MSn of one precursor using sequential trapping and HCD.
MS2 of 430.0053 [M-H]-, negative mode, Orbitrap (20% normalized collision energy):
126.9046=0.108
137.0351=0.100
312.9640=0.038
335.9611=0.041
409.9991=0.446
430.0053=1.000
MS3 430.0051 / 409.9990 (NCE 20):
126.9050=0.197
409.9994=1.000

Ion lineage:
C15H14FIN3O3-, minus FH gives C15H13IN3O3-
{"formula": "C15H15FIN3O3", "name": "Pimasertib", "smiles": "O=C(NCC(O)CO)c1ccncc1Nc1ccc(I)cc1F"}
